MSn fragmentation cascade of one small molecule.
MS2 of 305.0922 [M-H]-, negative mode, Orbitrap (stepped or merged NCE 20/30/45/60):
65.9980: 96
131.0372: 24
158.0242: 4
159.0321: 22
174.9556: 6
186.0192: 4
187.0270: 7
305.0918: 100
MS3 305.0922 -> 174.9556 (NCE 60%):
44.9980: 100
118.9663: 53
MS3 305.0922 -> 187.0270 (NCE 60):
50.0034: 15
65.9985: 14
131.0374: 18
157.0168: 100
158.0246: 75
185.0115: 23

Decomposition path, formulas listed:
C18H13N2O3- -(C8H8N)-> C10H5NO3-
Chemical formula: C18H14N2O3
Assign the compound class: Hydroxycinnamic acids and derivatives
Structure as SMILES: N#CC(=Cc1ccc(O)c(O)c1)C(=O)N1CCc2ccccc21
Can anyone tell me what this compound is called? Tyrphostin AG 528
